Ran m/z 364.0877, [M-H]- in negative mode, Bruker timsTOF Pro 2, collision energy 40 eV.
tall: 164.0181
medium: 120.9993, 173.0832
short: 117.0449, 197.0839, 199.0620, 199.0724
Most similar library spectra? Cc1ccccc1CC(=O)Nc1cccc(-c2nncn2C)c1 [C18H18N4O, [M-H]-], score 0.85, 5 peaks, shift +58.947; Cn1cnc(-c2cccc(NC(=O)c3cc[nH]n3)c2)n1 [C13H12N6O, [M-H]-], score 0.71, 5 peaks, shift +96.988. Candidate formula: C18H15N5O2S. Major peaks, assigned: 173.0832 C9H9N4-, 164.0181 C8H6NOS-, 120.9993 C6H3NS-. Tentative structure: Cc1ccc(-c2nc(C(=O)Nc3cccc(-c4nncn4C)c3)cs2)o1. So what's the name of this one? N-[3-(4-methyl-4H-1,2,4-triazol-3-yl)phenyl]-2-(5-methylfuran-2-yl)-1,3-thiazole-4-carboxamide.
